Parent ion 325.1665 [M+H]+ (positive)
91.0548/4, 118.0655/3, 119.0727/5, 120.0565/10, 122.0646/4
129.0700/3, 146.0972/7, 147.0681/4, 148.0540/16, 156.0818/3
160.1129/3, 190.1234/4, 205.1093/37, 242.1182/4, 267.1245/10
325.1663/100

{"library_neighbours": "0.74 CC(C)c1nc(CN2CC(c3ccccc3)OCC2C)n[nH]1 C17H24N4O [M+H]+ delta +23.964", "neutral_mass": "324.1586", "candidate_formulas": "C9H22FN8O2P (+1.5 ppm), C18H20N4O2 (+1.8 ppm), C13H21ClN8 (+4.5 ppm), C13H26FN2O4P (-6.8 ppm), C16H30Cl2O2 (-9.4 ppm); 33 CHNOPSFCl formulas within 10 ppm", "formula": "C18H20N4O2", "diagnostic_ions": "91.0548 = benzyl/tropylium", "smiles": "CC1COC(c2ccccc2)CN1Cc1cc(=O)n2nccc2[nH]1", "instrument": "Bruker timsTOF Pro 2", "collision_energy": "20/40/60 eV combined", "ccs": "180.3"}
